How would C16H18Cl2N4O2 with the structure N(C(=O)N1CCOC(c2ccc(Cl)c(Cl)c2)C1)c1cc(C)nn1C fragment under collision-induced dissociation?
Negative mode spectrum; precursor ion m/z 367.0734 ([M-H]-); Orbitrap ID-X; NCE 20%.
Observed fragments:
big peaks, over 30%: 110.0719, 186.9716, 230.0138, 367.0732 | mid-size peaks, 5 to 30%: 154.9900, 179.0933 | small peaks, up to 5%: 84.0450, 158.9768, 200.0033
